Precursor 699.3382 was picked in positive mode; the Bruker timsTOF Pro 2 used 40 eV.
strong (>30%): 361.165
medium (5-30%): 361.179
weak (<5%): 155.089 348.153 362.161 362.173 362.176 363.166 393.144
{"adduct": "[2M+Na]+", "neutral_mass": "338.1743", "formula": "C19H22N4O2"}
